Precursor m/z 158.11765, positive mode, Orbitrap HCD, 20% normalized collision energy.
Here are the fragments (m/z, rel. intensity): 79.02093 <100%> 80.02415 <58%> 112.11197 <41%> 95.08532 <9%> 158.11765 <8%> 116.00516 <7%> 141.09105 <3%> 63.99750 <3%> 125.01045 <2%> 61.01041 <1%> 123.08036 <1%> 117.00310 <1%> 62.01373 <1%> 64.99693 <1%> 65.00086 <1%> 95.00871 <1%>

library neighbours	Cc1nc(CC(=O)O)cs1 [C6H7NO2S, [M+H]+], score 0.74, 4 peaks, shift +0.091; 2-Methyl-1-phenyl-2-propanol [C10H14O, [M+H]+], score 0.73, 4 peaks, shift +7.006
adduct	[M+H]+
formula	C8H15NO2
precursor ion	C8H16NO2+
